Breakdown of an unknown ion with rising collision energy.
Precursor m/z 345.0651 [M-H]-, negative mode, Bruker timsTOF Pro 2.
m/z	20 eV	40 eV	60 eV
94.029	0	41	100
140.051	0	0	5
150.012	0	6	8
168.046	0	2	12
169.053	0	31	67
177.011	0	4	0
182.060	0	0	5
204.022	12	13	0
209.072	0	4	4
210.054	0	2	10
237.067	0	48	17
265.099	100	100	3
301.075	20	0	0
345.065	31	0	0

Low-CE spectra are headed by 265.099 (C16H13N2O2-); high-CE spectra are headed by 94.029 (C5H4NO-).
Fragmentation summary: 301.075 C16H14ClN2O2-, 265.099 C16H13N2O2-, 237.067 C14H9N2O2-, 204.022 C11H7ClNO-, 168.046 C11H6NO-, 94.029 C5H4NO-
Deduce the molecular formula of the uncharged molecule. C17H15ClN2O4
Q: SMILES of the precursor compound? n1ccc(Oc2ccc(C(=O)N3CCCC3C(=O)O)cc2Cl)cc1
Record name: 1-[3-chloro-4-(pyridin-4-yloxy)benzoyl]pyrrolidine-2-carboxylic acid
